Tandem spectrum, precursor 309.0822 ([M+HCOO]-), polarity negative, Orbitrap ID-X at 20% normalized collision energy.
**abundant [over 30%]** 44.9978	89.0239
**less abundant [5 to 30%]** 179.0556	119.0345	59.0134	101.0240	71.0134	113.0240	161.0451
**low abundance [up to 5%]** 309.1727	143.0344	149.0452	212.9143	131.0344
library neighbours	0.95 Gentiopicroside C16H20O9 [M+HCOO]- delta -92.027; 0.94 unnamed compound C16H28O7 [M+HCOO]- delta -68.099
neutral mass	264.0845
formula	C10H16O8
precursor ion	C11H17O10-
fragments	179.0556 C6H11O6-; 89.0239 C3H5O3-; 44.9978 CHO2-
diagnostic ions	113.0240 = hexuronic-acid or hexose ring fragment; 59.0134 = acetate or sugar cross-ring ion
name	Kinsenoside
smiles	O=C1CC(OC2OC(CO)C(O)C(O)C2O)CO1
main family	Orchidaceae
